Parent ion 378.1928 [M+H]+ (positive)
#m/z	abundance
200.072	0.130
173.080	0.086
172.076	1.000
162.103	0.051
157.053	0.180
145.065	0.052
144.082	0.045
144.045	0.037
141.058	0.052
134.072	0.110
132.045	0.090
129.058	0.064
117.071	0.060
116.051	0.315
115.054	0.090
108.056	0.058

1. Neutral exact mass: 377.1852
2. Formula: C21H23N5O2
3. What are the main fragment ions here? 200.072 C12H10NO2+; 172.076 C11H10NO+; 157.053 C8H5N4+; 134.072 C7H8N3+; 129.058 C9H7N+
4. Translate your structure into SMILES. COc1ccc2cc(C(=O)NC3CCCN(c4ncccn4)C3)c(C)nc2c1
5. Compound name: 7-methoxy-2-methyl-N-[1-(pyrimidin-2-yl)piperidin-3-yl]quinoline-3-carboxamide
6. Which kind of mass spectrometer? Bruker timsTOF Pro 2
7. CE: 60 eV
8. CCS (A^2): 192.5
